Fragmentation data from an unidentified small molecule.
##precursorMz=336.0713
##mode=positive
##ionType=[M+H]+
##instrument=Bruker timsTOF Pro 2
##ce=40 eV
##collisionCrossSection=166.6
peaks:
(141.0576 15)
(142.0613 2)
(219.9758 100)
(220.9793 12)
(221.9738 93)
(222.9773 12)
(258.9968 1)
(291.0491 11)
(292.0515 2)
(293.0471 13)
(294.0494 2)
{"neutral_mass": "335.0633", "fragments": "291.0491 C14H16BrN2+; 219.9758 C10H7BrN+; 141.0576 C10H7N+", "formula": "C15H18BrN3O", "groups": "amide, secondary amine, benzene ring, pyridine, aryl bromide", "smiles": "c1c(Br)cc2cccnc2c1CNC(C)(CC)C(N)=O", "name": "2-{[(6-bromoquinolin-8-yl)methyl]amino}-2-methylbutanamide"}
